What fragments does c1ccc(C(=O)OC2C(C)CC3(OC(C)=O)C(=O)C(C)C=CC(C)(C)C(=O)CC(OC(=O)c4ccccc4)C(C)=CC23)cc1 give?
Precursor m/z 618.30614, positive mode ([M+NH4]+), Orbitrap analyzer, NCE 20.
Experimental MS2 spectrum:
strong (>30%): 297.18522 [C20H25O2+] 269.19009 315.19575 [C20H27O3+]
medium (5-30%): 105.03320 [C7H5O+] 409.23761 [C26H33O4+] 227.14308 213.16409 287.20084 213.12758 175.11171 241.19502 279.17468
